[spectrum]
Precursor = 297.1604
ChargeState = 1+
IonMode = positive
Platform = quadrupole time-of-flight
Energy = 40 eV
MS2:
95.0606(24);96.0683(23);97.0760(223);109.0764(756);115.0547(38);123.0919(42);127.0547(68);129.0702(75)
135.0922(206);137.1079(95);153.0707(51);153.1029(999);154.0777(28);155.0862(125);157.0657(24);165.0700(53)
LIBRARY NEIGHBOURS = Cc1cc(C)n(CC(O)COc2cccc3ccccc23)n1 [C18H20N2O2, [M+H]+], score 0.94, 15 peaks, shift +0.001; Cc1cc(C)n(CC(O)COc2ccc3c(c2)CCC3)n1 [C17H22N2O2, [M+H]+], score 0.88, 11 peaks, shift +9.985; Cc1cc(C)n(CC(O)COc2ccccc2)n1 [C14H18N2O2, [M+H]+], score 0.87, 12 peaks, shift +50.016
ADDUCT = [M+H]+
FORMULA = C18H20N2O2
SMILES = Cc1cc(C)n(CC(O)COc2ccc3ccccc3c2)n1
